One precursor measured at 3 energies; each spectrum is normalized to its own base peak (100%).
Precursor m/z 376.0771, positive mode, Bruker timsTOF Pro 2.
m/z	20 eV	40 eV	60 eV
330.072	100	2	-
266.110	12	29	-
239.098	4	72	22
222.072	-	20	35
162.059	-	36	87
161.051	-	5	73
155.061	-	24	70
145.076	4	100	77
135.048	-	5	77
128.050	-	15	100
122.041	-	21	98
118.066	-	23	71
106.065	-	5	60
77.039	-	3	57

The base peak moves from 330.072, C16H13FN3O2S+, at the lowest energy to 128.050, C9H6N+, at the highest.
adduct	[M+H]+
fragments	330.072 C16H13FN3O2S+; 161.051 C9H6FN2+; 145.076 C9H9N2+; 128.050 C9H6N+; 118.066 C8H8N+; 106.065 C7H8N+
formula	C17H14FN3O4S
smiles	O=C(O)Cc1cccc(NS(=O)(=O)c2cnn(-c3ccccc3F)c2)c1
